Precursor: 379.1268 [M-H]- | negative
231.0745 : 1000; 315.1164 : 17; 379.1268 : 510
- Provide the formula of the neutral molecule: C19H19F3N2O3
- Identify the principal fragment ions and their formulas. 231.0745 C10H10F3N2O-
- Write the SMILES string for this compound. COc1ccc(CC(=O)NCCNC(=O)c2ccc(C(F)(F)F)cc2)cc1
- MS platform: Bruker timsTOF Pro 2
- Energy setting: 20 eV
- Collision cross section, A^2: 185.8
